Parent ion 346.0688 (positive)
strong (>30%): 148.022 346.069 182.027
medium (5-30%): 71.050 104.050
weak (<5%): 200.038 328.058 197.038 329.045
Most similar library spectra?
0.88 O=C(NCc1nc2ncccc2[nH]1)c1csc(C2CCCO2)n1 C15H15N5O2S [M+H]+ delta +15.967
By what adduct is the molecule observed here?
[M+H]+
Write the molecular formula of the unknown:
C16H15N3O2S2
2D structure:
c1ccc2nc(CNC(=O)c3csc(C4CCCO4)n3)sc2c1
Assigned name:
N-[(1,3-benzothiazol-2-yl)methyl]-2-(oxolan-2-yl)-1,3-thiazole-4-carboxamide
Instrument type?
Bruker timsTOF Pro 2
Which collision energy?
20/40/60 eV combined
Collision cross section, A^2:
184.1
